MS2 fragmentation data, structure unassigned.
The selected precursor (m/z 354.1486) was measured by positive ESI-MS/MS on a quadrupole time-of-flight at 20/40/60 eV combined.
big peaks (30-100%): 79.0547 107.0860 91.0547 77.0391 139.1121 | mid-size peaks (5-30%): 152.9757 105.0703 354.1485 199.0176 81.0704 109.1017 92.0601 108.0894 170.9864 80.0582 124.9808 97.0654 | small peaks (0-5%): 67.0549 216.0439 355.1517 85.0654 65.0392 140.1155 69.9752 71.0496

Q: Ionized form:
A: [M+H]+
Q: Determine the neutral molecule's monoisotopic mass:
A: 353.1409
Q: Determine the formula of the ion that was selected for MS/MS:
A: C16H24N3O4S+
Q: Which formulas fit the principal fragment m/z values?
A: 152.9757 C5HN2O2S+, 139.1121 C9H15O+, 107.0860 C8H11+, 105.0703 C8H9+, 91.0547 C7H7+, 81.0704 C6H9+, 79.0547 C6H7+, 77.0391 C6H5+
Q: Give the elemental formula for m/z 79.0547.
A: C6H7+
Q: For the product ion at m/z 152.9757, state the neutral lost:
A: C11H23NO2
Q: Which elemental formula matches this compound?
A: C16H23N3O4S
Q: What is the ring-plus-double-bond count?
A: 7
Q: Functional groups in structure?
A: amide, methoxy, carbamate, thiazole
Q: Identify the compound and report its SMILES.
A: O(CC)C(=O)Nc1scnc1C(=O)NC1C(C)C(OC)C12CCC2
